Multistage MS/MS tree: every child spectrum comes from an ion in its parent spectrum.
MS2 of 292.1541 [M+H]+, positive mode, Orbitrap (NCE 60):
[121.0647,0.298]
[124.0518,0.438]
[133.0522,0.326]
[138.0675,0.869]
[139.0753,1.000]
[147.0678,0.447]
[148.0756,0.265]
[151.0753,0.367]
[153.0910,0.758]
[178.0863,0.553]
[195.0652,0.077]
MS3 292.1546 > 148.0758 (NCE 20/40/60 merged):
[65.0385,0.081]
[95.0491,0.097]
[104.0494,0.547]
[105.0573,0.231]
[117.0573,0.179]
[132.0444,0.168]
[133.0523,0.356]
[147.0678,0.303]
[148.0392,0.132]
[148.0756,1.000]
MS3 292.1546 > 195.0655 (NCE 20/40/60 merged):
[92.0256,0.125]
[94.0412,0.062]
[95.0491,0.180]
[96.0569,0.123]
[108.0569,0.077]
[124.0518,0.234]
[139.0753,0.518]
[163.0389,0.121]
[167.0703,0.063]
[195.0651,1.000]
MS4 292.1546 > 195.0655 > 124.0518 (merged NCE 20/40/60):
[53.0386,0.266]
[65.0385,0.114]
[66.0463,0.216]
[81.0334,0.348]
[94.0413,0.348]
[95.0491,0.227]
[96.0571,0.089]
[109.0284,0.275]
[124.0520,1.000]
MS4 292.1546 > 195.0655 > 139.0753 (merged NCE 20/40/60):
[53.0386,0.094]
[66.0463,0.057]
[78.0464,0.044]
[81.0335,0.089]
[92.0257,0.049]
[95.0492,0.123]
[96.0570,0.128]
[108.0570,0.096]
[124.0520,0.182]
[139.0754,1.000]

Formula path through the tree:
C16H22NO4+ -(C7H12O3)-> C9H10NO+
C16H22NO4+ -(C6H11N)-> C10H11O4+ -(C3H3O2)-> C7H8O2+
C16H22NO4+ -(C6H11N)-> C10H11O4+ -(C2O2)-> C8H11O2+
Q: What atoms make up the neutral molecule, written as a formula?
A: C16H21NO4
Q: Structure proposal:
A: COc1cc(OC)cc(C(C(=O)O)N2CC=C(C)CC2)c1
